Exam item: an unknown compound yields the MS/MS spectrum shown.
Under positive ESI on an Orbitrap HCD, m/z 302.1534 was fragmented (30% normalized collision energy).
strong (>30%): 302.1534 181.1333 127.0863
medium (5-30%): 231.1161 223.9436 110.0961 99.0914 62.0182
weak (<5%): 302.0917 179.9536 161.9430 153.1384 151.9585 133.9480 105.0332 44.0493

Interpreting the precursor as [M+H]+ gives M = 302.1534 - 1.0073, i.e. 301.1461 Da.
5 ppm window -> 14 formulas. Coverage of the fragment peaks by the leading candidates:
C13H23N3O3S +0.4 ppm, 95%
C11H17F2N7O -0.5 ppm, 87%
C14H16FN7 +3.3 ppm, 23%
C8H18F3N7O2 -4.3 ppm, 76%
Under C13H23N3O3S, m/z 62.0182 reads as C2H6S+; under C11H17F2N7O it has no valid formula.
C13H23N3O3S accounts for the largest share of fragment intensity and is selected (+0.4 ppm, RDBE 4).
Assigned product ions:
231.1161 C10H19N2O2S+, loss of C3H5NO
181.1333 C10H17N2O+, loss of C3H7NO2S
127.0863 C6H11N2O+, loss of C7H13NO2S
110.0961 C7H12N+, loss of C6H12N2O3S
99.0914 C5H11N2+, loss of C8H13NO3S
62.0182 C2H6S+, loss of C11H18N3O3
Substructures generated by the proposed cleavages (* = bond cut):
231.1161 *CC(*)N1CCC(NS(=O)(=O)C2CC2)CC1
181.1333 *C1CCN(C2CCN(C)C2=O)CC1
99.0914 *NC1CCN(*)CC1
The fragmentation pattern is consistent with CN1CCC(N2CCC(NS(=O)(=O)C3CC3)CC2)C1=O, formula C13H23N3O3S.
